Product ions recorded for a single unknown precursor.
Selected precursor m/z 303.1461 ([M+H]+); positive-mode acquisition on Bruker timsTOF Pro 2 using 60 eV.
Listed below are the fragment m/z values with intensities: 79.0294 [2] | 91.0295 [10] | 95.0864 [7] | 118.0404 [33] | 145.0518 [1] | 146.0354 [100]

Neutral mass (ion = [M+H]+): 303.1461 - 1.0073 = 302.1388 Da.
Taking C15H18N4O3 from the 32 candidates at 10 ppm (+3.1 ppm error, RDBE 9).
Consistent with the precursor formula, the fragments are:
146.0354 C7H4N3O+, loss of C8H15NO2
118.0404 C6H4N3+, loss of C9H15NO3
95.0864 C7H11+, loss of C8H8N4O3
Matched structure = 2-methyl-2-{pyrazolo[1,5-a]pyrimidine-3-amido}cyclohexane-1-carboxylic acid, C15H18N4O3, c1ccnc2c(C(=O)NC3(C)CCCCC3C(=O)O)cnn12
